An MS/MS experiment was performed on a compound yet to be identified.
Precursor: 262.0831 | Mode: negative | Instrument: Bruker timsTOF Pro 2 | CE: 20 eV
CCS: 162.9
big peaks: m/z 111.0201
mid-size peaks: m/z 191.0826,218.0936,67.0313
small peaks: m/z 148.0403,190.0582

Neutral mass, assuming [M-H]-: 262.0831 + 1.0073 = 263.0904 Da.
How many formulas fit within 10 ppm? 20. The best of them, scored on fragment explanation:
C12H13N3O4 -0.9 ppm, 94%
C9H14FN3O5 -5.2 ppm, 76%
C10H12F3N3O2 +8.4 ppm, 90%
C8H9N9O2 +9.3 ppm, 74%
Fragments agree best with C12H13N3O4, which has 8 rings plus double bonds and a -0.9 ppm error.
Which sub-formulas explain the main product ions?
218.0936 C11H12N3O2-, loss of carbon dioxide (CO2)
111.0201 C4H3N2O2-, loss of C8H9NO2
67.0313 C3H3N2-, loss of C9H9NO4
Substructures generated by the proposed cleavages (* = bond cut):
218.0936 *c1cn(CCNC(=O)c2cc(C)co2)cn1
111.0201 *n1cnc(C(=O)O)c1
67.0313 *c1cn(*)cn1
Candidate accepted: Cc1coc(C(=O)NCCn2cnc(C(=O)O)c2)c1, C12H13N3O4.
